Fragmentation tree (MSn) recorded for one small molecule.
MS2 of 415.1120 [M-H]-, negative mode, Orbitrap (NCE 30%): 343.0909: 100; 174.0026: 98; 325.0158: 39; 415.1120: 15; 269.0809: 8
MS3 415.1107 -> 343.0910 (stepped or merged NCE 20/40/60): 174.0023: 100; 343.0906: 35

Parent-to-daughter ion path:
C21H20FN2O4S- -(FH5O3)-> C21H15N2OS-
Question: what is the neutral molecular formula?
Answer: C21H21FN2O4S
Question: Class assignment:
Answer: Carbazoles
Question: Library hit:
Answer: Ramatroban
Question: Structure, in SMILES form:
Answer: O=C(O)CCn1c2c(c3ccccc31)CC(NS(=O)(=O)c1ccc(F)cc1)CC2
